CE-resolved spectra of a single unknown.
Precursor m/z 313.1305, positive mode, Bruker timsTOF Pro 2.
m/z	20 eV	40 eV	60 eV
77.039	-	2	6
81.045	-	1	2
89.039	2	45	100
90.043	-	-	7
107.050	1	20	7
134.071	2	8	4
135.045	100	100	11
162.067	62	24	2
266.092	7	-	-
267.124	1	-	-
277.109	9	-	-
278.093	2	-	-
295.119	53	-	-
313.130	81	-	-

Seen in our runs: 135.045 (C8H7O2+) tops the low-energy scan, 89.039 (C7H5+) tops the high-energy scan.
Q: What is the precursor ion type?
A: [M+H]+
Q: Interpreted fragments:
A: 295.119 C16H15N4O2+, 162.067 C8H8N3O+, 135.045 C8H7O2+, 107.050 C7H7O+, 89.039 C7H5+
Q: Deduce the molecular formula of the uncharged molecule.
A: C16H16N4O3
Q: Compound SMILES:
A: O=C(NCCc1nnc(-c2ccco2)[nH]1)c1cccc(CO)c1
Q: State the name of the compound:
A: N-{2-[5-(furan-2-yl)-4H-1,2,4-triazol-3-yl]ethyl}-3-(hydroxymethyl)benzamide
